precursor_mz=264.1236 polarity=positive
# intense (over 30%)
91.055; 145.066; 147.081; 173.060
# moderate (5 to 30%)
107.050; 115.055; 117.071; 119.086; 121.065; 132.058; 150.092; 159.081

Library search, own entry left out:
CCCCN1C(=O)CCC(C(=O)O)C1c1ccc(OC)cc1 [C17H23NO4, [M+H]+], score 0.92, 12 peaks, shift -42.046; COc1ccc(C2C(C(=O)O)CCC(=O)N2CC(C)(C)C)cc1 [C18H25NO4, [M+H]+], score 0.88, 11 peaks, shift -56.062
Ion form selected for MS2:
[M+H]+
Calc. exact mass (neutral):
263.1158
MolecularFormula:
C14H17NO4
What's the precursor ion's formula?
C14H18NO4+
Annotate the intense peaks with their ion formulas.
173.060 C11H9O2+, 147.081 C10H11O+, 145.066 C10H9O+, 121.065 C8H9O+, 91.055 C7H7+
Structure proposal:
COc1ccc(C2C(C(=O)O)CCC(=O)N2C)cc1
MS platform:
Bruker timsTOF Pro 2
Which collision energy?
40 eV
CCS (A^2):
160.9
